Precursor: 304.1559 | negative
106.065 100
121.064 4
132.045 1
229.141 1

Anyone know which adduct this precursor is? [M-H]-
Neutral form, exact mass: 305.1627
Give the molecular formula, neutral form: C17H23NO4
What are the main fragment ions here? 106.065 C7H8N-
Identify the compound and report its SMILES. COC1CCCC(CC(=O)Nc2ccc(C(=O)O)c(C)c2)C1
Library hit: 4-[2-(3-methoxycyclohexyl)acetamido]-2-methylbenzoic acid
Instrument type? Bruker timsTOF Pro 2
Energy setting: 60 eV
Collision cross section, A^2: 191.0
